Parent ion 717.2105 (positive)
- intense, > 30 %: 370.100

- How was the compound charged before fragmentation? [2M+Na]+
- So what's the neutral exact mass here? 347.1104
- Molecular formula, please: C17H18FN3O2S
- MS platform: Bruker timsTOF Pro 2
- Collision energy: 40 eV
- CCS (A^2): 255.2
